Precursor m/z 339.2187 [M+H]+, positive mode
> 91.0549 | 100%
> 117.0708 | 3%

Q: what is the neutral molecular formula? C20H26N4O
Which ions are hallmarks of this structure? 91.0549 = benzyl/tropylium
Any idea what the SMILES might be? Cn1cc(N2CCN(C(=O)C3(Cc4ccccc4)CCC3)CC2)cn1
Which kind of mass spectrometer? Bruker timsTOF Pro 2
Collision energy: 60 eV
CCS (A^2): 180.5
